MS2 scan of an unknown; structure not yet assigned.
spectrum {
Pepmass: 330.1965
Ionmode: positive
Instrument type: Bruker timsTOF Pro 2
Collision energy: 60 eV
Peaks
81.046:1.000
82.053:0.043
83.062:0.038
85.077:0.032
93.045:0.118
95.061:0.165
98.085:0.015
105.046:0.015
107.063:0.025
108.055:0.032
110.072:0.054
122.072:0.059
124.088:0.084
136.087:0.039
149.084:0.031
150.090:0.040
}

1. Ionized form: [M+H]+
2. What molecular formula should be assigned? C14H27N5O2S
3. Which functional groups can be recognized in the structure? tertiary amine, sulfonamide, piperazine, pyrazole
4. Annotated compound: N,N-dipropyl-4-[(1H-pyrazol-5-yl)methyl]piperazine-1-sulfonamide
5. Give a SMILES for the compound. CCCN(CCC)S(=O)(=O)N1CCN(Cc2ccn[nH]2)CC1
